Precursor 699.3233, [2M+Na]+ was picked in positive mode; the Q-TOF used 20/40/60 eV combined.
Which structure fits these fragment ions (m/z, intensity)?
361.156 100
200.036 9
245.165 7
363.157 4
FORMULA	C17H26N2O3S
FRAGMENTS	200.036 C6H11NNaO3S+
SMILES	CCS(=O)(=O)CC(C)NC(=O)N1CCC(c2ccccc2)CC1
